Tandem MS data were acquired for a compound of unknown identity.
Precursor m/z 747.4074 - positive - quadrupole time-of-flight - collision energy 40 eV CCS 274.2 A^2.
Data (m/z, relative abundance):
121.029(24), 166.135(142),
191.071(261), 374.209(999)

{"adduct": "[2M+H]+", "formula": "C20H27N3O4", "smiles": "O=C(c1ccc(OC2CCOC2)cc1)N1CCC(N2CCCNC2=O)CC1"}
